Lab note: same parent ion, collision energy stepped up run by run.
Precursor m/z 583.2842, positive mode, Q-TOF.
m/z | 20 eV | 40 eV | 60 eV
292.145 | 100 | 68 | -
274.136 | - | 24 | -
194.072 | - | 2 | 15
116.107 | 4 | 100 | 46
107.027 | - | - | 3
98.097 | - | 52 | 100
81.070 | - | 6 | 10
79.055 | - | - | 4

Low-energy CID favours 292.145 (C15H19FN3O2+), whereas high-energy CID favours 98.097 (C6H12N+).
1. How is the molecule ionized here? [2M+H]+
2. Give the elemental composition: C15H18FN3O2
3. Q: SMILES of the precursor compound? N#Cc1ccc(F)c(CNC(=O)NC2CCCCC2O)c1
